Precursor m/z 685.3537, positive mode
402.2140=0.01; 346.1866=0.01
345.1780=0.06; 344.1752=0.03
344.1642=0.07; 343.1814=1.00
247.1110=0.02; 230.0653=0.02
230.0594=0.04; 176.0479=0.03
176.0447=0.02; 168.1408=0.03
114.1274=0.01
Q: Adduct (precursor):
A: [2M+H]+
Q: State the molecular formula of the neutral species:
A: C15H26N4O3S
Q: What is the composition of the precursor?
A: C30H53N8O6S2+
Q: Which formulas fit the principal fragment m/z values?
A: 230.0594 C8H12N3O3S+; 176.0479 C5H10N3O2S+
Q: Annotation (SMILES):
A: CCC1CCCCN1C(=O)CCNS(=O)(=O)c1cn(C)c(C)n1
Q: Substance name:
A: N-[3-(2-ethylpiperidin-1-yl)-3-oxopropyl]-1,2-dimethyl-1H-imidazole-4-sulfonamide
Q: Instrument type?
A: Bruker timsTOF Pro 2
Q: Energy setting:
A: 40 eV
Q: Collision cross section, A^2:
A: 251.5
